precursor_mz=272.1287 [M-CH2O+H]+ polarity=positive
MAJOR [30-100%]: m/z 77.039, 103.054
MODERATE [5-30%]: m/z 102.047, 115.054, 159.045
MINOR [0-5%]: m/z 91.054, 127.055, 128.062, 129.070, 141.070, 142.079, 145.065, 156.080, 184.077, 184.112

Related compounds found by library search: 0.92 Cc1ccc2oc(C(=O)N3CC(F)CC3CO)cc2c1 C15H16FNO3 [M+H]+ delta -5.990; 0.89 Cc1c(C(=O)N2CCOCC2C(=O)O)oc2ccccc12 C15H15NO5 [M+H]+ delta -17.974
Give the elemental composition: C17H19NO4
What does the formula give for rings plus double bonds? 9
Which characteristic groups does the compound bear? carboxylic acid; amide; benzene ring
Structure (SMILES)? O=C(O)c1ccc(CCNC(=O)C2CC3OC2C2CC32)cc1
Which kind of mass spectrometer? Bruker timsTOF Pro 2
Energy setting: 60 eV
CCS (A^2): 161.3
